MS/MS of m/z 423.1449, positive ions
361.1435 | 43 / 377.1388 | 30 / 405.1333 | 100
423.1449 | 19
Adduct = [M+H-H2O]+
Formula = C24H24O8
Fragments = 405.1333 C24H21O6+, 377.1388 C23H21O5+, 361.1435 C23H21O4+
Class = Phenylpropanoids and polyketides > Depsides and depsidones
Smiles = CC=C(C)c1cc(OC)c(C)c2c1Oc1c(CO)c(O)cc(C(C)=CC(=O)O)c1C(=O)O2
Name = Auranticin A
Reported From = Pycnidiophora aurantiaca
Instrument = Orbitrap ID-X, MSn scans merged into one pseudo-MS2
Collision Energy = merged NCE 15/20/40/60
